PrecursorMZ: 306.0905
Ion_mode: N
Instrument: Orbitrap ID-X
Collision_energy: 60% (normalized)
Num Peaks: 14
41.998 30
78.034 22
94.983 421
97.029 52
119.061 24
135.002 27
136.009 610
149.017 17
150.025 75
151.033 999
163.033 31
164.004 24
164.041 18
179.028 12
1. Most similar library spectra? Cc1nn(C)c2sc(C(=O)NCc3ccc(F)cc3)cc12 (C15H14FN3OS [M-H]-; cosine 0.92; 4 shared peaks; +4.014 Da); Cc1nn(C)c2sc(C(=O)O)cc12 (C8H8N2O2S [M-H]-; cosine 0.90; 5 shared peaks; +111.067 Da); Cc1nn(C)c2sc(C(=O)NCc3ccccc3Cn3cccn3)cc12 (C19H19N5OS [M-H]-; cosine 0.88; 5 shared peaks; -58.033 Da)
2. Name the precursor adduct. [M-H]-
3. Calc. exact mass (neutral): 307.0991
4. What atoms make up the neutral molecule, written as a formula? C14H17N3O3S
5. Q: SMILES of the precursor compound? N1(C(=O)c2cc3c(C)nn(C)c3s2)CCC(CC(=O)O)C1
